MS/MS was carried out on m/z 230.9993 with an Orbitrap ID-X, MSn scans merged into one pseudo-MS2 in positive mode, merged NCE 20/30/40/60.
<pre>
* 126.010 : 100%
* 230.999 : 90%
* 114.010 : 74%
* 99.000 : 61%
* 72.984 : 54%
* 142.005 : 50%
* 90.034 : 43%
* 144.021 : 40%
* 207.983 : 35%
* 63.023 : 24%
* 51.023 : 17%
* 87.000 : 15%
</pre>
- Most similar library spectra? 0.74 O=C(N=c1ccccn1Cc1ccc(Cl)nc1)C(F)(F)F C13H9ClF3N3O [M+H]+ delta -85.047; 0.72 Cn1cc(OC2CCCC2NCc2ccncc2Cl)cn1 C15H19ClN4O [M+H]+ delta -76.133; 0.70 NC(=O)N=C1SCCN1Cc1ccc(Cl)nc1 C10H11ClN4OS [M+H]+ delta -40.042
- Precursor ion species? [M+H]+
- Formulas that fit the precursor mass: C6HClF2N6 (+0.4 ppm), C5H10O6S2 (+0.6 ppm), C8H7ClN2O2S (+1.5 ppm), C6H3FN4O3S (+4.5 ppm); 8 CHNOPSFCl formulas within 5 ppm
- Formula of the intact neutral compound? C8H7ClN2O2S
- Give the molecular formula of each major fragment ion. 126.010 C6H5ClN+, 90.034 C6H4N+
- Resolved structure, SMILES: S1(=O)(=O)N=C(C)Nc2ccc(Cl)cc21
- Proposed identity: diazoxide
